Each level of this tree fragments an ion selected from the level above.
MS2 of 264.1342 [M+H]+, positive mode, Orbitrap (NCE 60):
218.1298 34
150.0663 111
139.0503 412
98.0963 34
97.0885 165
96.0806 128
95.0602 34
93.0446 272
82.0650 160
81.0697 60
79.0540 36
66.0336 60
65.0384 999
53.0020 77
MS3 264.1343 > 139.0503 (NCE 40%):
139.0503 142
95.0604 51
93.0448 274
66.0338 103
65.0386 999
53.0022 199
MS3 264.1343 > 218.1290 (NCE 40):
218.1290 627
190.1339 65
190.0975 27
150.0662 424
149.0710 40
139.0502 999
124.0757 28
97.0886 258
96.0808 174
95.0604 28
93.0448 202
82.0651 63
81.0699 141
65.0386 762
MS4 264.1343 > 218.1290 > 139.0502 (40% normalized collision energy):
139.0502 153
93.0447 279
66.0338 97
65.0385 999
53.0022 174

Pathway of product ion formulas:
C13H18N3O3+ -(CH2O2)-> C12H16N3O+
{"formula": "C13H17N3O3", "smiles": "Cc1ccc(C(=O)N2CCCC(C)(C(=O)O)C2)nn1"}
